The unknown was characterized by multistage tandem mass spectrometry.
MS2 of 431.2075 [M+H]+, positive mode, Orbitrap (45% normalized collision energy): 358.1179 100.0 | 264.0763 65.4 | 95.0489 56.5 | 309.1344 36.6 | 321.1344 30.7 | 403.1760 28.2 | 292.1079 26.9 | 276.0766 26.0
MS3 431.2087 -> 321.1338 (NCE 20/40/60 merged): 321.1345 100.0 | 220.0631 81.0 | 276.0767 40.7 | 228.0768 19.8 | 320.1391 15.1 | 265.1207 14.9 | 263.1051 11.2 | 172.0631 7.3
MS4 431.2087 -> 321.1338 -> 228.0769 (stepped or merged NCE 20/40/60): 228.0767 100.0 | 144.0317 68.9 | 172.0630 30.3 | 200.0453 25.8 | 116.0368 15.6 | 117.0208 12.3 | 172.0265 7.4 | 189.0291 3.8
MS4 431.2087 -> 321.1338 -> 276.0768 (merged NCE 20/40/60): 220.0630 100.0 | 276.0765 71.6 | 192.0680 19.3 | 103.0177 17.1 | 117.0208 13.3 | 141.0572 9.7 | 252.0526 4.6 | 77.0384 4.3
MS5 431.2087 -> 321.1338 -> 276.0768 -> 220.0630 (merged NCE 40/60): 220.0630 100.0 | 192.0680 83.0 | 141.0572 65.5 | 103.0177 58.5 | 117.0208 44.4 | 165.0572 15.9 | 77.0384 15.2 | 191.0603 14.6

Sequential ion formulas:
C25H27N4O3+ -(C7H10O)-> C18H17N4O2+ -(C2H7N)-> C16H10N3O2+ -(C2H2NO)-> C14H8N2O+
FORMULA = C25H26N4O3
SMILES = C(C)N(CC)c1nc2cc(C(=O)NCc3ccc(C)o3)ccc2c(=O)n1-c1ccccc1
